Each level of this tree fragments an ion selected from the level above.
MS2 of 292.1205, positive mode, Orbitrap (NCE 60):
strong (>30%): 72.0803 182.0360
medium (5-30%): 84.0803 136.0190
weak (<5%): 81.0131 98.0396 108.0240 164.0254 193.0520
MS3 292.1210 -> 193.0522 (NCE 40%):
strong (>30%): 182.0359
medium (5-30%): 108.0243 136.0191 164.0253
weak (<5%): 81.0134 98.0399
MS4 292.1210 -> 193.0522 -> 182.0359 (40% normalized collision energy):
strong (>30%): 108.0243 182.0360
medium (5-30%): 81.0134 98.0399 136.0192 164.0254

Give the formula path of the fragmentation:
C13H15FN5O2+ -(C5H9NO)-> C8H6FN4O+
- Adduct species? [M+H]+
- Anyone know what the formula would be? C13H14FN5O2
- Propose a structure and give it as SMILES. O=C(NCC(=O)N1CCCC1)c1cc(F)cc2n[nH]nc12
- Name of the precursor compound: 6-fluoro-N-[2-oxo-2-(pyrrolidin-1-yl)ethyl]-1H-1,2,3-benzotriazole-4-carboxamide
